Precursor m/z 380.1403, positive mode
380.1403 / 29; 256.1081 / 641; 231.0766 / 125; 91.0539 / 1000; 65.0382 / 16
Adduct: [M+H]+
Formula: C21H18FN3O3
Fragments: 256.1081 C14H14N3O2+; 91.0539 C7H7+
Diagnostic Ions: 91.0539 = benzyl/tropylium
Smiles: O=C(c1cnc(OCc2ccccc2)cn1)N1CCOc2cccc(F)c2C1
Instrument: Orbitrap ID-X
Collision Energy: NCE 20/30/60 merged
